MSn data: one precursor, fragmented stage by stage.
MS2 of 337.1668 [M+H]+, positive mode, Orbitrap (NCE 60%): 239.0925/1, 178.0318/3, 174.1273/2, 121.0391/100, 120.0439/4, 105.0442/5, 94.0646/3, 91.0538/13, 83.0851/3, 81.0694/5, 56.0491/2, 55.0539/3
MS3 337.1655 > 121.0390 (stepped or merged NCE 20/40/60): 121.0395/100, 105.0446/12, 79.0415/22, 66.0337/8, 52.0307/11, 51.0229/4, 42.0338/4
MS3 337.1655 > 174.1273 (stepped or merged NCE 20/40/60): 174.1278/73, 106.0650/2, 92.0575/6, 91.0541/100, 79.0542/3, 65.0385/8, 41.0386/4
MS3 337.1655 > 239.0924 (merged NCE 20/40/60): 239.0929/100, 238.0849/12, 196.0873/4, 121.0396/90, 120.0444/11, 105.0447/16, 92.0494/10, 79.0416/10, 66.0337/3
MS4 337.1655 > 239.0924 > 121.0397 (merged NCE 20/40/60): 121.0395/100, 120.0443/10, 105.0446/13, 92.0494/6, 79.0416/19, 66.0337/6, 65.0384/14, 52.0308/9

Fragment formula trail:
C19H21N4O2+ -(C7H5N3O2)-> C12H16N+
C19H21N4O2+ -(C6H10O)-> C13H11N4O+
Give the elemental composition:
C19H20N4O2
Identify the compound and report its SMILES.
CC(C)CCC(=O)Nc1ccccc1-c1nc(-c2ccncc2)no1
